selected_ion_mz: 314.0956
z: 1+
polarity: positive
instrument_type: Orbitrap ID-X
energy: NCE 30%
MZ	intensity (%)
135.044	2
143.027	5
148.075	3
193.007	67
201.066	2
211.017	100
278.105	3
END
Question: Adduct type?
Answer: [M+H]+
Question: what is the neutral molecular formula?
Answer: C16H15N3O2S
Question: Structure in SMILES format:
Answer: CCN(C(=O)c1cnc2scc(C)n2c1=O)c1ccccc1
